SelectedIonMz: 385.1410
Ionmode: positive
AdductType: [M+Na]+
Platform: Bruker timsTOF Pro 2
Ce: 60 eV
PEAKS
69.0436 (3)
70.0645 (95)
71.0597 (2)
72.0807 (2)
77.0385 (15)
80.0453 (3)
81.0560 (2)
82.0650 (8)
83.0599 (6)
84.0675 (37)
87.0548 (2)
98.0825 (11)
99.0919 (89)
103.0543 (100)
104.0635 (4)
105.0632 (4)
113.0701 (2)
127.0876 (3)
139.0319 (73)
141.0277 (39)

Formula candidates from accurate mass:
C18H23ClN4O2 (+2.3 ppm), C12H25ClF2N4O4 (-4.0 ppm), C14H29Cl2FN2O3 (-5.9 ppm), C14H29F2O4PS (+7.1 ppm); 87 CHNOPSFCl formulas within 10 ppm
Chemical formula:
C18H23ClN4O2
Label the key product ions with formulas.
103.0543 C8H7+, 99.0919 C5H11N2+, 70.0645 C4H8N+
Determine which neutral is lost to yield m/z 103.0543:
C10H16ClN4NaO2
Substructure-indicative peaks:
77.0385 = phenyl
Predicted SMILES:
c1(Cl)cccc(C(C)NC(=O)N2CCN(Cc3cc(C)on3)CC2)c1
